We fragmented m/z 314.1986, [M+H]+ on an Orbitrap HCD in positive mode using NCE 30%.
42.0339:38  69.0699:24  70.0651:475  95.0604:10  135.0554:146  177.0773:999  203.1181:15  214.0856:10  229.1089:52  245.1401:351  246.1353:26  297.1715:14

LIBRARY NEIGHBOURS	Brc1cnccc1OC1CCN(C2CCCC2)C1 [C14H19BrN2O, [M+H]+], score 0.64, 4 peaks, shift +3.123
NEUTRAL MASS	313.1903
CANDIDATE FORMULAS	C15H28N3O2P (-1.9 ppm), C9H25ClFN9 (+2.5 ppm), C17H23N5O (+3.4 ppm), C17H31NS2 (+4.9 ppm); 8 CHNOPSFCl formulas within 5 ppm
FORMULA	C17H23N5O
GROUPS	primary amine; pyridine
SMILES	CN(c1cc(-c2nc(C3(N)CCC3)no2)ccn1)C1CCCC1
